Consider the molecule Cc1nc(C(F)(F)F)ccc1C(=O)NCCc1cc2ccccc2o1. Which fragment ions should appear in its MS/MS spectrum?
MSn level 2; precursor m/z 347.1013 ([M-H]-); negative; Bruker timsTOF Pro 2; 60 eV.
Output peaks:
68.9963	10
103.0539	2
130.0428	21
131.0501	100
160.0380	16
